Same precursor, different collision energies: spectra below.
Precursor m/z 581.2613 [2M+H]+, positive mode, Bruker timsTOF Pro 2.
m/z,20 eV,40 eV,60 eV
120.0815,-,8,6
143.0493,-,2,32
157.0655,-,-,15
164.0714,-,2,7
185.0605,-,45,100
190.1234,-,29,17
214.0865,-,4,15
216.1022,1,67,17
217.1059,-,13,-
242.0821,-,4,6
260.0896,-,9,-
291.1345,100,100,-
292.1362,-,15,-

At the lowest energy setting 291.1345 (C15H19N2O4+) is the base peak; at the highest, 185.0605 (C12H9O2+) is.
FRAGMENTS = 291.1345 C15H19N2O4+; 216.1022 C13H14NO2+; 214.0865 C13H12NO2+; 190.1234 C12H16NO+; 185.0605 C12H9O2+; 157.0655 C11H9O+; 143.0493 C10H7O+
FORMULA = C15H18N2O4
SMILES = CN1C(=O)CCC(C(=O)NCC(=O)O)C1c1ccccc1
